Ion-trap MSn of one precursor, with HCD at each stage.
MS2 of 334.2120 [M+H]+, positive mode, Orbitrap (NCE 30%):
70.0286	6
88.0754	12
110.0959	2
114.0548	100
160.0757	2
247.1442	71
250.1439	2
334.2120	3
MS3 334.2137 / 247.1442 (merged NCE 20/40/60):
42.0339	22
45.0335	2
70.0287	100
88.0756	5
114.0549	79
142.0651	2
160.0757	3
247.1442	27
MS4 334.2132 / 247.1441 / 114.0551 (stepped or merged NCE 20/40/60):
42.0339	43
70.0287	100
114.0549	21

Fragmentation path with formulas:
C18H28N3O3+, minus C4H9NO gives C14H19N2O2+, minus C9H11N gives C5H8NO2+
- Best-fit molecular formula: C18H27N3O3
- Proposed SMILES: Cc1cccc(C(CNC(=O)N2CCOCC2)N2CCOCC2)c1
